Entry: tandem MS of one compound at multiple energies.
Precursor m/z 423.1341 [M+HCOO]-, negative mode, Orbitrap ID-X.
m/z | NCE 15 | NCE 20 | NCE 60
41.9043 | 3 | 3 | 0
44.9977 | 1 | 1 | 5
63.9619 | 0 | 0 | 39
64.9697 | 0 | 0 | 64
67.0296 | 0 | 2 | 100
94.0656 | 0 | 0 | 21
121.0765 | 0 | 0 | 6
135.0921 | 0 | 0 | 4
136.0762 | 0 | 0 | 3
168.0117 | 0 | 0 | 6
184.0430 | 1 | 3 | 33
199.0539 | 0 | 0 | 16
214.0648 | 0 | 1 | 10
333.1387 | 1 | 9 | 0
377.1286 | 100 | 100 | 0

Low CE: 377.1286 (C17H21N4O4S-) most intense. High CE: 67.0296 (C3H3N2-) most intense.
Fragment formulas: 377.1286 C17H21N4O4S-, 199.0539 C8H11N2O2S-, 184.0430 C8H10NO2S-, 67.0296 C3H3N2-, 64.9697 HO2S-, 63.9619 O2S-. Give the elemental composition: C17H22N4O4S. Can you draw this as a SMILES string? CN(C)c1cccc(S(=O)(=O)N2CCCC(n3cc(C(=O)O)cn3)C2)c1.
